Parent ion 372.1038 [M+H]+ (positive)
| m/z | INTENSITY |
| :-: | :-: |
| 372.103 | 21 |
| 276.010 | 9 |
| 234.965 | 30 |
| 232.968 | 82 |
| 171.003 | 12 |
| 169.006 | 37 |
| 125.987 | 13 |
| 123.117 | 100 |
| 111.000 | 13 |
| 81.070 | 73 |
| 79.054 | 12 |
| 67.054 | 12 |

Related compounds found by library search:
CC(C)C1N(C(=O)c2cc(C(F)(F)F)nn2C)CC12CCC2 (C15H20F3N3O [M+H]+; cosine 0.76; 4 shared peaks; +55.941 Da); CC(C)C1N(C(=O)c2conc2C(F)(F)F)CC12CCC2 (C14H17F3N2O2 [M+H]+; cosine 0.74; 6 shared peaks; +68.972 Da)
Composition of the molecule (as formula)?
C17H22ClNO4S
What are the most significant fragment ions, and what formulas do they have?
232.968 C8H6ClO4S+, 123.117 C9H15+, 81.070 C6H9+
Structure, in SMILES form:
COC(=O)c1ccc(Cl)cc1S(=O)(=O)N1C(C)CC2CCCCC21
Give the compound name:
methyl 4-chloro-2-[(2-methyl-octahydro-1H-indol-1-yl)sulfonyl]benzoate
Instrument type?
Bruker timsTOF Pro 2
Collision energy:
20/40/60 eV combined
Collision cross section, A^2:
176.3
